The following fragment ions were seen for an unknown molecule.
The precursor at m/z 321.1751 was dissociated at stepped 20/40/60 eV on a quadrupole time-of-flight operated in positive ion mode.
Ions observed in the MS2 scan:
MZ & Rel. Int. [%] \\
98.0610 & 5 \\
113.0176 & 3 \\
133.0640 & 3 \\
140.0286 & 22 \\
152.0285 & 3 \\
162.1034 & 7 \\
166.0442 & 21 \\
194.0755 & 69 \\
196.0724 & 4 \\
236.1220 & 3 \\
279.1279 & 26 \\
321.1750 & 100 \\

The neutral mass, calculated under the [M+H]+ assumption, is 321.1751 - 1.0073 = 320.1678 Da.
27 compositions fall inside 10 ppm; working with C16H24N4OS (+2.3 ppm; RDBE 7).
Explained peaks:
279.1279 C13H19N4OS+, loss of propene (C3H6)
194.0755 C9H12N3S+, loss of C7H13NO
166.0442 C7H8N3S+, loss of C9H17NO
162.1034 C9H12N3+, loss of C7H13NOS
140.0286 C5H6N3S+, loss of C11H19NO
Give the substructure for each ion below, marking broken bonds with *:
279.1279 *Sc1ccc(N2CCCC(N3CCCC3=O)C2)nn1
166.0442 *N(*)c1ccc(SC(C)C)nn1
162.1034 *c1ccc(N2CCCC(*)C2)nn1
Compound: CC(C)Sc1ccc(N2CCCC(N3CCCC3=O)C2)nn1; Formula: C16H24N4OS
